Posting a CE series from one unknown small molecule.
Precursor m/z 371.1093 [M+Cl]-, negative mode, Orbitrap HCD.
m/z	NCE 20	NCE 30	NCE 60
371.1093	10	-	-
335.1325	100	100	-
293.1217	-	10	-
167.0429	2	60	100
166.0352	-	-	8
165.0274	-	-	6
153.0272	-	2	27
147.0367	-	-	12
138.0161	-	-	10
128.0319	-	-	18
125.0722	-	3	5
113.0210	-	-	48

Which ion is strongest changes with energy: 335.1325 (C16H17F2N4O2-) at the low end, 167.0429 (C8H5F2N2-) at the high end.
Q: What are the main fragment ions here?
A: 335.1325 C16H17F2N4O2-, 167.0429 C8H5F2N2-, 153.0272 C7H3F2N2-, 147.0367 C8H4FN2-, 138.0161 C7H2F2N-
Q: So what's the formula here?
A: C16H18F2N4O2
Q: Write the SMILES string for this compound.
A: CC(=O)N1CCC(NC(=O)Cn2cnc3cc(F)c(F)cc32)CC1
